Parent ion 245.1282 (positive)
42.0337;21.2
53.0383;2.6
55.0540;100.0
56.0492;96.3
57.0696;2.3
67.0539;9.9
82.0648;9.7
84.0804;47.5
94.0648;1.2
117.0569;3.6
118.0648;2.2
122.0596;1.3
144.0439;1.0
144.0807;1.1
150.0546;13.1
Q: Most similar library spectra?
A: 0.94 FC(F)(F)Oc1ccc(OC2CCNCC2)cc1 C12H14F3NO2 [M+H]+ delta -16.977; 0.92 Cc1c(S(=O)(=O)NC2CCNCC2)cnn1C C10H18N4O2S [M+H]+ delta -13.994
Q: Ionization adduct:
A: [M+H]+
Q: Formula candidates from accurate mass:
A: C14H16N2O2 (-1.0 ppm), C11H20ClF3 (+1.5 ppm), C9H17ClN6 (+2.5 ppm), C7H16N8S (-3.9 ppm), C9H16F4N2O (+4.3 ppm); 7 CHNOPSFCl formulas within 5 ppm
Q: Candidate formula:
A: C14H16N2O2
Q: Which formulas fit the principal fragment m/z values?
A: 84.0804 C5H10N+, 67.0539 C5H7+, 56.0492 C3H6N+, 55.0540 C4H7+, 42.0337 C2H4N+
Q: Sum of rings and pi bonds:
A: 8
Q: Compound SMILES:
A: O=C(O)c1ccc2[nH]cc(C3CCNCC3)c2c1
Q: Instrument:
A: Orbitrap ID-X
Q: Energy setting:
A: NCE 60
